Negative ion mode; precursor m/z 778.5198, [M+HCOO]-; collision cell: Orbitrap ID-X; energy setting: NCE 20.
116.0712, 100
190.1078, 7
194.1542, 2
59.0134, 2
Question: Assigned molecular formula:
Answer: C41H71N3O8
Question: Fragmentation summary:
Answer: 190.1078 C8H16NO4-, 116.0712 C5H10NO2-
Question: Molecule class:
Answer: Organooxygen compounds
Question: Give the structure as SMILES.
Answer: CCC1OC(=O)CC(O)C(C)C(OC2OC(C)C(O)C(N(C)C)C2O)C(CCN2CCCCC2)CC(C)C(=O)C=CC(C)=CC1CN1CCCCC1
Question: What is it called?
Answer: Tildipirosin
